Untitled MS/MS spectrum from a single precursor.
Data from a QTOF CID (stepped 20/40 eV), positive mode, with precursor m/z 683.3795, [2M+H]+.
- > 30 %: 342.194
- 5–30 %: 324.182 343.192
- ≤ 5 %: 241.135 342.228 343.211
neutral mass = 341.1852
fragments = 342.194 C18H24N5O2+, 324.182 C18H22N5O+
formula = C18H23N5O2
rdbe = 10
groups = alcohol, tertiary amine, nitrile, benzene ring, piperidine
smiles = Cn1cnnc1CC1(O)CCCN(CCOc2ccc(C#N)cc2)C1
